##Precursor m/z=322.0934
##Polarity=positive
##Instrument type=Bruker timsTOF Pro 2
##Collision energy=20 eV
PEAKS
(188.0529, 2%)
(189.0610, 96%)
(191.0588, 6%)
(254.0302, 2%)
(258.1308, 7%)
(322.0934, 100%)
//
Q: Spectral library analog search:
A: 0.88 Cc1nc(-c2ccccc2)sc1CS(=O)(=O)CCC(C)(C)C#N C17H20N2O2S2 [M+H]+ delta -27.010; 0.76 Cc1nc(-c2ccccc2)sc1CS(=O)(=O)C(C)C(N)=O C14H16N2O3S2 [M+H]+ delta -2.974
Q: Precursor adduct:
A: [M+H]+
Q: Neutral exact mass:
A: 321.0857
Q: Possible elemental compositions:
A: C16H11N5O3 (-0.2 ppm), C16H19NO2S2 (+1.3 ppm), C9H17ClN7O2P (-2.7 ppm), C8H15F4N5O2S (-6.6 ppm); 61 CHNOPSFCl formulas within 10 ppm
Q: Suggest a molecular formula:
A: C16H19NO2S2
Q: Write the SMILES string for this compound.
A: Cc1nc(-c2ccccc2)sc1CS(=O)(=O)C1CCCC1
